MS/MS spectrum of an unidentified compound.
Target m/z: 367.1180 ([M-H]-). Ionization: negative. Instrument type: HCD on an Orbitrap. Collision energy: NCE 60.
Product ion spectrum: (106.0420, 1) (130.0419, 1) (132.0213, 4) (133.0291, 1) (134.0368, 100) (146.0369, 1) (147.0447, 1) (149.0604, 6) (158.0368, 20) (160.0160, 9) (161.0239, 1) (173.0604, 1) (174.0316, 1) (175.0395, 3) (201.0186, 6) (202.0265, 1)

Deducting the [M-H]- adduct from the precursor gives 367.1180 + 1.0073 = 368.1253 Da.
Exam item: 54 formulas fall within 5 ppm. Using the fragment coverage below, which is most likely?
C16H21ClN4O4 +0.4 ppm, 100%
C15H21N4O5P +0.9 ppm, 100%
C21H20O6 -1.9 ppm, 100%
Coverage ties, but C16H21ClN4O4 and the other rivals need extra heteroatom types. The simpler C21H20O6 is right (-1.9 ppm; RDBE 12).
My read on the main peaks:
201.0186 C11H5O4-, loss of C10H14O2
160.0160 C9H4O3-, loss of C12H15O3
158.0368 C10H6O2-, loss of C11H13O4
149.0604 C9H9O2-, loss of C12H10O4
134.0368 C8H6O2-, loss of C13H13O4
Origin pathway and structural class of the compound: Shikimates and Phenylpropanoids; Diarylheptanoids; Linear diarylheptanoids
Natural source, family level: Zingiberaceae
Best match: curcumin (C21H20O6), SMILES COc1cc(C=CC(=O)CC(=O)C=Cc2ccc(O)c(OC)c2)ccc1O
